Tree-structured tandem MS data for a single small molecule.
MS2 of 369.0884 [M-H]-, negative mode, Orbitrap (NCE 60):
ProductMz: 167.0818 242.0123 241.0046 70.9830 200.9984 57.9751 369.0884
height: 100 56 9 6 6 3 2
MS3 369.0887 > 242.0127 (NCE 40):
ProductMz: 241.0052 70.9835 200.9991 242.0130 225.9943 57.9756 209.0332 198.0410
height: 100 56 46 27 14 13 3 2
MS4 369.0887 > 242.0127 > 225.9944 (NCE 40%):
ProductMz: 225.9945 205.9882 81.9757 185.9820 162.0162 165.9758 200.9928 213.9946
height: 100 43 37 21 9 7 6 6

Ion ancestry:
C17H16F3N2O2S- -(C7H11O2)-> C10H5F3N2S- -(H2N)-> C10H3F3NS-
formula: C17H17F3N2O2S
smiles: CC1(C(=O)Nc2nc(-c3cccc(C(F)(F)F)c3)cs2)CCOCC1
